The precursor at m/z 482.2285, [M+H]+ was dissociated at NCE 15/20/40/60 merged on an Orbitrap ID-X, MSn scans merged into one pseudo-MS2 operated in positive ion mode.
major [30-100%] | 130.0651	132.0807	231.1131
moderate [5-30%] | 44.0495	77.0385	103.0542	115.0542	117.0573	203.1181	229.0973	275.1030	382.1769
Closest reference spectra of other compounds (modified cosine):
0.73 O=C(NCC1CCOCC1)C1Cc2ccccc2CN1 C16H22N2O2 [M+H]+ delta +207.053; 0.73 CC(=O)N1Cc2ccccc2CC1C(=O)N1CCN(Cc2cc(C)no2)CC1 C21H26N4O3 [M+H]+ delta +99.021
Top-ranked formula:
C26H31N3O6
Major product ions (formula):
382.1769 C21H24N3O4+; 231.1131 C13H15N2O2+; 203.1181 C12H15N2O+; 132.0807 C9H10N+; 130.0651 C9H8N+
What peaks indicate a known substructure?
77.0385 = phenyl
Suggested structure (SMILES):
CC(NC(=O)C1Cc2ccccc2CN1C(=O)OC(C)(C)C)C(=O)Nc1ccc2c(c1)OCCO2
